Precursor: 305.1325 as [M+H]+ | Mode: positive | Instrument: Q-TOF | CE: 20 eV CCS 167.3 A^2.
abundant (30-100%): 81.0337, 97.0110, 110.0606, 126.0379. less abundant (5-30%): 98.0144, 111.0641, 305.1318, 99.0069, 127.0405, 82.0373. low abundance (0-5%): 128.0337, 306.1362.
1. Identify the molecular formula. C16H20N2O2S
2. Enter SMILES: O=C(NC1CCCC1)N(Cc1ccco1)Cc1cccs1
3. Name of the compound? 3-cyclopentyl-1-[(furan-2-yl)methyl]-1-[(thiophen-2-yl)methyl]urea
